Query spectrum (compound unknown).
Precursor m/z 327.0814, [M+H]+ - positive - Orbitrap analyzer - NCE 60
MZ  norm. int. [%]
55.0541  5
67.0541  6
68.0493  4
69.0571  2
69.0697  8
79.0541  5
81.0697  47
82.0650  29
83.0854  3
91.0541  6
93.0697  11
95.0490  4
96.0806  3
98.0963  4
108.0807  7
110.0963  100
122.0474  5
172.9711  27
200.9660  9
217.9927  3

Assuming [M+H]+, subtracting the adduct gives 327.0814 - 1.0073 = 326.0741 Da for the neutral.
Allowing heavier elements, C13H19BrN4O fits at -0.3 ppm (RDBE 6).
Taking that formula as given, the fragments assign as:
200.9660 C6H6BrN2O+, loss of C7H14N2
172.9711 C5H6BrN2+, loss of C8H14N2O
110.0963 C7H12N+, loss of C6H8BrN3O
93.0697 C7H9+, loss of C6H11BrN4O
82.0650 C5H8N+, loss of C8H12BrN3O
81.0697 C6H9+, loss of C7H11BrN4O
69.0697 C5H9+, loss of C8H11BrN4O
Substructure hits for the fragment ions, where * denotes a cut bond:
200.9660 *C(=O)Cc1c(Br)cnn1C
172.9711 *Cc1c(Br)cnn1C
110.0963 *C12CCCC1NCC2
Identified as C12(NC(=O)Cc3c(Br)cnn3C)CCCC1NCC2 (molecular formula C13H19BrN4O).
